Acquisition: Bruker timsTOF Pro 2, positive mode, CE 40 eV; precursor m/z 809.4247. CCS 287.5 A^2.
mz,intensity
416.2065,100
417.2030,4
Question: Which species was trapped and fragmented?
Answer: [2M+Na]+
Question: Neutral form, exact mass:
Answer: 393.2165
Question: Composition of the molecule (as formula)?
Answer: C22H27N5O2
Question: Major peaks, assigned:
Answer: 416.2065 C22H27N5NaO2+
